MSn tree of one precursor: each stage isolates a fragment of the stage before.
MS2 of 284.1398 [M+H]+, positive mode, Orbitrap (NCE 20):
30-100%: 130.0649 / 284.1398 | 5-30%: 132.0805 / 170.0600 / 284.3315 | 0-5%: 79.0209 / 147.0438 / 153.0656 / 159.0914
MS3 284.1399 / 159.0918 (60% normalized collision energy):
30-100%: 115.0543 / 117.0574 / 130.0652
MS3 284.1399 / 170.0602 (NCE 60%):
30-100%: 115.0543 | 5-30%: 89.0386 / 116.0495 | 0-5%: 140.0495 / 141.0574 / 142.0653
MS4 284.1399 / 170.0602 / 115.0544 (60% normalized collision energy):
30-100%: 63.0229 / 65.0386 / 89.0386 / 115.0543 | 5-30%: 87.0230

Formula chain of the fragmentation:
C16H18N3O2+, minus C6H7NO2 gives C10H11N2+
C16H18N3O2+, minus C5H10N2O gives C11H8NO+, minus C2HNO gives C9H7+
formula	C16H17N3O2
class	Organic acids and derivatives > Carboxylic acids and derivatives > Amino acids, peptides, and analogues
smiles	O=C1NC(Cc2c[nH]c3ccccc23)C(=O)N2CCCC12
main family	Trichocomaceae
